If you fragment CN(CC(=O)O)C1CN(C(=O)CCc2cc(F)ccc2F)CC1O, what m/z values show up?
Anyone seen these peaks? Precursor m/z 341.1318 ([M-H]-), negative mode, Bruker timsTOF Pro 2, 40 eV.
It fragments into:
188.0519, 1000 C11H7FNO-
178.0674, 717 C10H9FNO-
206.0628, 595 C11H9FNO2-
173.0932, 568 C7H13N2O3-
139.0360, 540 C8H5F2-
176.0519, 532 C10H7FNO-
162.0356, 406 C9H5FNO-
167.0317, 390 C9H5F2O-
148.0567, 378 C9H7FN-
113.0202, 355 C6H3F2-
164.0512, 316 C9H7FNO-
204.0469, 291 C11H7FNO2-
Ion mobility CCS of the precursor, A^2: 183.6
